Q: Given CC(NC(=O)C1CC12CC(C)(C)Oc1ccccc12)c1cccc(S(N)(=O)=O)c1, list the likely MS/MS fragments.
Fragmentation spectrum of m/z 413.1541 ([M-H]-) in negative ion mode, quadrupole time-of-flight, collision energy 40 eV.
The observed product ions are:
131.0485, 15 C9H7O-; 132.0590, 27 C9H8O-; 169.1018, 6; 182.0301, 10; 187.1118, 100 C13H15O-; 225.0326, 28 C9H9N2O3S-; 225.0374, 14; 241.0614, 13
Collision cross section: 202.7
